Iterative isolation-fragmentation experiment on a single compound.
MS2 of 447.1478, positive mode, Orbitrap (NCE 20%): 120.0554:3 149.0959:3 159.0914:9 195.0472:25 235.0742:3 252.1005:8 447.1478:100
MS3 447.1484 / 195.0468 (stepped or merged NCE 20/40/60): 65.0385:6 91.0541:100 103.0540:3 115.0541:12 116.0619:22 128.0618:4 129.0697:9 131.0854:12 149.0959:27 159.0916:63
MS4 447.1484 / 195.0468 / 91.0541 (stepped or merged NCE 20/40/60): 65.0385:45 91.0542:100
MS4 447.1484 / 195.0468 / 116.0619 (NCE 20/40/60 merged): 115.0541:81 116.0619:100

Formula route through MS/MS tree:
C24H23N4O3S+, minus C14H12N4O gives C10H11O2S+, minus C3H4O2S gives C7H7+
C24H23N4O3S+, minus C14H12N4O gives C10H11O2S+, minus CH3O2S gives C9H8+
1. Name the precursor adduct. [M+H]+
2. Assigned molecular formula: C24H22N4O3S
3. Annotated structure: C1CCCc2cc(S(=O)(=O)Nc3ccccc3Cc3nc(-c4cccnc4)no3)ccc21
